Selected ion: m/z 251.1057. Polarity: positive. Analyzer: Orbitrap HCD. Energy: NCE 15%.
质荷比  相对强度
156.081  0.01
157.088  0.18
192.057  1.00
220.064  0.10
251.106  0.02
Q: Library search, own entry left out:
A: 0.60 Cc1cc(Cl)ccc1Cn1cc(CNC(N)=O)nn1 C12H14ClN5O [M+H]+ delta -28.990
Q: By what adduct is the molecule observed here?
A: [M+H]+
Q: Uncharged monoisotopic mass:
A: 250.0985
Q: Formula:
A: C12H15ClN4
Q: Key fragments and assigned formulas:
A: 220.064 C11H11ClN3+
Q: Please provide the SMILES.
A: CNC(C)c1cn(-c2ccc(Cl)cc2C)nn1
